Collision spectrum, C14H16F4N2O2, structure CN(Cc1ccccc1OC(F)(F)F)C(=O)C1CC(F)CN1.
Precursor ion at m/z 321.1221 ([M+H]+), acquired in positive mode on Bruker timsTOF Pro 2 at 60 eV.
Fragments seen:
strong (>30%): 109.0457 88.0566 [C4H7FN+]
medium (5-30%): 68.0506 [C4H6N+] 83.0302 175.0372
weak (<5%): 89.0394 [C4H6FO+]
CCS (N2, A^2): 163.4
